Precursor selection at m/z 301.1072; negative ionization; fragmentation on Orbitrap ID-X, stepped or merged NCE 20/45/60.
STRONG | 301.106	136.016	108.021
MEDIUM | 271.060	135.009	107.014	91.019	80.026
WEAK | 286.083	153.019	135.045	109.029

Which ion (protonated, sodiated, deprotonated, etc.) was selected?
[M-H]-
Give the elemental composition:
C17H18O5
Identify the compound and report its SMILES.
COc1cc(OC)cc(C(C)C(=O)c2ccc(O)cc2O)c1
Compound:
1-(2,4-dihydroxyphenyl)-2-(3,5-dimethoxyphenyl)propan-1-one
